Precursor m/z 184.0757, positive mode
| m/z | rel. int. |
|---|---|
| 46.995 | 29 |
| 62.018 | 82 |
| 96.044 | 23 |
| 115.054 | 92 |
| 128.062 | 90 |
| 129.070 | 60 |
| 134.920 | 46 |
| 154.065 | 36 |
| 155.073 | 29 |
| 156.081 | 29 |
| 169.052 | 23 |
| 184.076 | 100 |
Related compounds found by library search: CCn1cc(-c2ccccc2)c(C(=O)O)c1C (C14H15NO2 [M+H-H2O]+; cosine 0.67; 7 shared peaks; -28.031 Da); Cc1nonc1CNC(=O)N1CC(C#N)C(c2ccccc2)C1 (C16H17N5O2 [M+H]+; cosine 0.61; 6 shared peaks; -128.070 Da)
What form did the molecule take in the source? [M+H-H2O]+
How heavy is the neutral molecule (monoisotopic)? 201.0790
MolecularFormula: C12H11NO2
Major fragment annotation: 156.081 C11H10N+, 155.073 C11H9N+, 154.065 C11H8N+
Present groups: carboxylic acid, benzene ring
Q: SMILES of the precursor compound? Cn1ccc(C(=O)O)c1-c1ccccc1
Instrument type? Orbitrap ID-X
Which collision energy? NCE 45
